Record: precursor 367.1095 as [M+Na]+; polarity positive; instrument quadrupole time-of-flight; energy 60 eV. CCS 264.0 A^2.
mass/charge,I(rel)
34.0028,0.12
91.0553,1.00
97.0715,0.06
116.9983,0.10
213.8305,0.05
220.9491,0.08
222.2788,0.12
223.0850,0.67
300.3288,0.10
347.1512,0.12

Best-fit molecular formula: C18H20N2O3S
Major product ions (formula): 91.0553 C7H7+
Report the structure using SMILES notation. CS(=O)(=O)Nc1ccccc1NC(=O)c1ccc2c(c1)CCCC2
